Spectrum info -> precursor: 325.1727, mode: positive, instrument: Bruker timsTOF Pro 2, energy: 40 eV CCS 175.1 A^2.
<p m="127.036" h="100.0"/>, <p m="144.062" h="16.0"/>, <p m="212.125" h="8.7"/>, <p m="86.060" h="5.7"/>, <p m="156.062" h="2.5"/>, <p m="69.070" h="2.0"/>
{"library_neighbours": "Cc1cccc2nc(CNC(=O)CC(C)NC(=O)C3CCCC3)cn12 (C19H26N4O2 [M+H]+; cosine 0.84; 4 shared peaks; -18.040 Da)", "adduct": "[M+H]+", "candidate_formulas": "C12H28N4O2S2 (+0.2 ppm), C17H22F2N2O2 (+1.5 ppm), C20H24N2S (-1.8 ppm), C11H25ClN6O3 (-6.9 ppm), C12H25FN4O3S (+7.0 ppm); 32 CHNOPSFCl formulas within 10 ppm", "formula": "C17H22F2N2O2", "fragments": "212.125 C12H16F2N+, 144.062 C7H8F2N+, 127.036 C7H5F2+", "smiles": "CCC(=O)NCC(=O)N(Cc1cc(F)ccc1F)C1CCCC1", "name": "N-({cyclopentyl[(2,5-difluorophenyl)methyl]carbamoyl}methyl)propanamide"}
